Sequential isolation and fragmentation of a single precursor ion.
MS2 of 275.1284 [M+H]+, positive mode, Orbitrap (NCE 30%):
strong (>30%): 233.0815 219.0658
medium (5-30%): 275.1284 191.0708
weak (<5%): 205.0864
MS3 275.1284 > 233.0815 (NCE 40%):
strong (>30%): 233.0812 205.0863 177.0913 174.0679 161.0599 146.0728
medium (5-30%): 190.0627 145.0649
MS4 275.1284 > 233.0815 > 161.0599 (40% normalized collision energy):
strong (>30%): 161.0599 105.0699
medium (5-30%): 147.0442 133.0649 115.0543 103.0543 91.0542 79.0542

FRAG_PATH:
C16H19O4+ -(C3H6)-> C13H13O4+ -(C3H4O2)-> C10H9O2+
Which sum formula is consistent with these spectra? C16H18O4
Enter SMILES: C=CC(C)(C)c1cc2cc(OC)c(OC)cc2oc1=O
Compound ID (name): Rutacultin
Known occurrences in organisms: Ruta chalepensis, Helietta apiculata
